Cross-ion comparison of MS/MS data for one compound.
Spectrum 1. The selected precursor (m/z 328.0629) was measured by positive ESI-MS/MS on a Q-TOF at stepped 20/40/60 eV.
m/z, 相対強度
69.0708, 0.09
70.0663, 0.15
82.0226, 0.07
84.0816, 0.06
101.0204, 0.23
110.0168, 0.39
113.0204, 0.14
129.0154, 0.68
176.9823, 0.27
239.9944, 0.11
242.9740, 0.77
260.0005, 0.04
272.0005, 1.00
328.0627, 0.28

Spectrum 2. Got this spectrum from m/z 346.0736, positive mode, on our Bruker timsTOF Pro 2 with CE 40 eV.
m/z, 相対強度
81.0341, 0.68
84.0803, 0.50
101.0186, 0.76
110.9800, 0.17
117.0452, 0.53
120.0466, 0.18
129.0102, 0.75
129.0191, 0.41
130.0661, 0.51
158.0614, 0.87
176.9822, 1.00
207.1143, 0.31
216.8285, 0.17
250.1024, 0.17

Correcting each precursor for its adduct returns 345.0662 from 328.0629 as [M+H-H2O]+; 345.0663 from 346.0736 as [M+H]+.
{"formula": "C12H15F4NO4S", "fragments": "from the [M+H-H2O]+ precursor, 272.0005 C8H6F4NO3S+; 242.9740 C7H3F4O3S+; 239.9944 C7H5F3NO3S+; 70.0663 C4H8N+; 69.0708 C5H9+", "smiles": "C(F)(F)(F)Oc1cccc(F)c1S(=O)(=O)NCCC(O)CC"}
